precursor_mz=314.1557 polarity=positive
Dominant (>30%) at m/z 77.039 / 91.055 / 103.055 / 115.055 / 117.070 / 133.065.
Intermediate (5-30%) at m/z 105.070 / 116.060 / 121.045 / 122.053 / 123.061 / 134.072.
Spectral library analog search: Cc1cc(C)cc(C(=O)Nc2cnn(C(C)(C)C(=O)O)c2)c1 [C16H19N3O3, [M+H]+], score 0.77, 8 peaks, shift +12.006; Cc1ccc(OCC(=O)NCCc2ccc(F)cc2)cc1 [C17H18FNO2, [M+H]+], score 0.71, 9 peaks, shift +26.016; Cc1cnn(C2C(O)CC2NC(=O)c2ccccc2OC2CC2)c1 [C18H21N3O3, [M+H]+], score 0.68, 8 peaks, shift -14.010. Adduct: [M+H]+. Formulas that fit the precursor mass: C19H20FNO2 (+2.0 ppm), C13H22F3NO4 (-5.3 ppm), C17H19F4N (+9.8 ppm); 30 CHNOPSFCl formulas within 10 ppm. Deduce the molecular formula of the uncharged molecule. C19H20FNO2. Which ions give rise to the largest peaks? 123.061 C8H8F+, 122.053 C8H7F+, 121.045 C8H6F+, 117.070 C9H9+, 105.070 C8H9+. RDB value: 10. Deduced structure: O=C(COc1ccc2c(c1)CCC2)NCCc1cccc(F)c1. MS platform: Bruker timsTOF Pro 2. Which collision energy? 60 eV. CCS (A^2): 180.2.
